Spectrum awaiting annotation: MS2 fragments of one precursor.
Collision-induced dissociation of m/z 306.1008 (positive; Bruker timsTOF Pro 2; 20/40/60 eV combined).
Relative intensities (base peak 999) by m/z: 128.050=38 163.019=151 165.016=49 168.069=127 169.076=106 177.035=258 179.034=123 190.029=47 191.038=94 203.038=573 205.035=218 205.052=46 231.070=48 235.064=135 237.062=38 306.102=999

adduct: [M+H]+
formula: C15H16ClN3O2
smiles: N1(c2ccnc3ccc(Cl)cc23)CC(OC)CC1C(N)=O
name: (2S,4S)-1-(6-chloroquinolin-4-yl)-4-methoxypyrrolidine-2-carboxamide
